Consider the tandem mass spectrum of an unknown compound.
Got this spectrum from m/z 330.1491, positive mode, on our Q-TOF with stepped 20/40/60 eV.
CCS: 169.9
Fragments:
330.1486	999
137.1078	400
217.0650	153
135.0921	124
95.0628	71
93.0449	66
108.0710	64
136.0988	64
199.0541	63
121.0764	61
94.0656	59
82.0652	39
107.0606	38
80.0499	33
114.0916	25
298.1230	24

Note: [M+H]+ assumed; M = 330.1491 - 1.0073 = 329.1418 Da.
Neutral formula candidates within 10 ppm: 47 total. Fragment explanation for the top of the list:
C13H21FN5O2P +0.4 ppm, 100%
C12H17F2N7O2 +2.0 ppm, 100%
C14H23N3O4S +2.7 ppm, 100%
C15H16FN7O +5.4 ppm, 100%
C15H24NO5P +7.9 ppm, 100%
Same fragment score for C14H23N3O4S and C12H17F2N7O2; reported formula C14H23N3O4S (error +2.7 ppm, RDBE 5).
Breaking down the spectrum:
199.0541 C8H11N2O2S+, loss of C6H13NO2
137.1078 C8H13N2+, loss of C6H11NO4S
135.0921 C8H11N2+, loss of C6H13NO4S
121.0764 C7H9N2+, loss of C7H15NO4S
93.0449 C5H5N2+, loss of C9H19NO4S
Q: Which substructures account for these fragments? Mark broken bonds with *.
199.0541 *S(=O)(=O)c1c2c(nn1C)CCCC2
137.1078 *c1c2c(nn1C)CCCC2
135.0921 *c1c2c(nn1C)CCCC2
121.0764 *c1c2c(nn1*)CCCC2
Candidate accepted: COC1CC(CO)N(S(=O)(=O)c2c3c(nn2C)CCCC3)C1, C14H23N3O4S.
